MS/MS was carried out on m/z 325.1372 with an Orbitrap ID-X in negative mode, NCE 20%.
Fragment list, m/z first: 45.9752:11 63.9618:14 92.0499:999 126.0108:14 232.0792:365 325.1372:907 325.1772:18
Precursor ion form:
[M-H]-
Neutral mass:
326.1453
Identify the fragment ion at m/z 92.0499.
C6H6N-
Neutral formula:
C19H22N2OS
Rings/DBs:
10
Functional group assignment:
aniline nitrogen; benzene ring
Structure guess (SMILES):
S=C(NCC1(c2ccccc2)CCOCC1)Nc1ccccc1
